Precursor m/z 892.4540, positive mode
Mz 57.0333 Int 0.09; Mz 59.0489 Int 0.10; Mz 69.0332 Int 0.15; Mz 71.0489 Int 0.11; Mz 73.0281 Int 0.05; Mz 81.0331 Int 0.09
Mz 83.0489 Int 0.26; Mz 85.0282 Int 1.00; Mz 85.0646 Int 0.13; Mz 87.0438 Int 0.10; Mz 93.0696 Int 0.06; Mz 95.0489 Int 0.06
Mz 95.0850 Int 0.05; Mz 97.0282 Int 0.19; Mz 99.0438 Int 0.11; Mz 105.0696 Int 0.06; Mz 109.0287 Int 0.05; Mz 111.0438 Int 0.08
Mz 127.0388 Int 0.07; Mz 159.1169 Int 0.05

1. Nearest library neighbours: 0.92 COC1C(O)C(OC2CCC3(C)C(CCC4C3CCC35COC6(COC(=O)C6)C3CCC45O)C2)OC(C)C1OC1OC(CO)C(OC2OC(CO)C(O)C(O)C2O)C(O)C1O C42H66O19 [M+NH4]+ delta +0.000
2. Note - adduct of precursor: [M+NH4]+
3. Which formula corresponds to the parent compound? C42H66O19
4. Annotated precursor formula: C42H70NO19+
5. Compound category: Organic oxygen compounds > Organooxygen compounds > Carbohydrates and carbohydrate conjugates
6. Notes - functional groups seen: lactone, alcohol, methoxy, glycoside
7. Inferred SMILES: C12(COC(=O)C1)OC1(O)C3(C)CCC4C5(C)CCC(OC6OC(C)C(OC7OC(CO)C(OC8OC(CO)C(O)C(O)C8O)C(O)C7O)C(OC)C6O)CC5CCC41CCC23
8. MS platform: Orbitrap ID-X
9. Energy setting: NCE 60
